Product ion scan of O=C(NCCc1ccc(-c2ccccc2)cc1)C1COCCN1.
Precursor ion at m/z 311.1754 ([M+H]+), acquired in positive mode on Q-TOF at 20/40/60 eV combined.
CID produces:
86.0610 (100), 165.0706 (11), 166.0779 (16), 178.0784 (2), 179.0858 (6), 181.1019 (50), 198.1286 (36), 311.1763 (28)
Collision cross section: 171.1
